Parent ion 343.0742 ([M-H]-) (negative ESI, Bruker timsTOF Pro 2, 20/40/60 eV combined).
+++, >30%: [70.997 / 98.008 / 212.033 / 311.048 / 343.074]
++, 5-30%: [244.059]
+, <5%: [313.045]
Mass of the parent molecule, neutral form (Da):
344.0806
Ion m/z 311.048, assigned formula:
C14H10F3N2OS-
Neutral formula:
C15H15F3N2O2S
Compound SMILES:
COCC(NC(=O)c1scnc1C)c1cccc(C(F)(F)F)c1
Name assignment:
N-{2-methoxy-1-[3-(trifluoromethyl)phenyl]ethyl}-4-methyl-1,3-thiazole-5-carboxamide
